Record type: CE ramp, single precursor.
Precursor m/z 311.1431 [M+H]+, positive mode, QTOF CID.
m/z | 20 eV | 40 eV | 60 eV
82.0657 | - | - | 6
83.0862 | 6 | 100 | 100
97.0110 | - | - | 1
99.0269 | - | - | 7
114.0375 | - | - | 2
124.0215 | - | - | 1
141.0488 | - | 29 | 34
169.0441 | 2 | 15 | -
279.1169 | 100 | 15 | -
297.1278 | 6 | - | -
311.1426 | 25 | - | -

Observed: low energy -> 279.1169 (C14H19N2O2S+) base peak; high energy -> 83.0862 (C6H11+) base peak.
{"formula": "C15H22N2O3S", "smiles": "COC(=O)c1nc(NC(=O)C2(C)CCCC2)sc1C(C)C"}
